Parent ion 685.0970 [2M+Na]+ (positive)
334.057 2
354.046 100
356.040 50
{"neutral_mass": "331.0546", "formula": "C16H14ClN3OS", "instrument": "Bruker timsTOF Pro 2", "collision_energy": "40 eV", "ccs": "247.5"}
